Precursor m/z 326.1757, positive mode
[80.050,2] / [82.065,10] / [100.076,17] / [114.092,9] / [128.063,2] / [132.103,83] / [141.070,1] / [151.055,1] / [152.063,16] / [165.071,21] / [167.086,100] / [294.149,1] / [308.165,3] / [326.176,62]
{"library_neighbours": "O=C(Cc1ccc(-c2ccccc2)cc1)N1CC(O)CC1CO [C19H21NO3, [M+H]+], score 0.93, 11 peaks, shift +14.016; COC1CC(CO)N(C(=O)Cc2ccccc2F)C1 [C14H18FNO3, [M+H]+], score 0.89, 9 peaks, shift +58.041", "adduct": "[M+H]+", "formula": "C20H23NO3", "fragments": "167.086 C13H11+, 165.071 C13H9+, 132.103 C6H14NO2+", "rdbe": "10", "smiles": "COC1CC(CO)N(C(=O)Cc2ccc(-c3ccccc3)cc2)C1", "name": "2-{[1,1'-biphenyl]-4-yl}-1-[(2S,4R)-2-(hydroxymethyl)-4-methoxypyrrolidin-1-yl]ethan-1-one", "instrument": "Bruker timsTOF Pro 2", "collision_energy": "stepped 20/40/60 eV", "ccs": "183.5"}
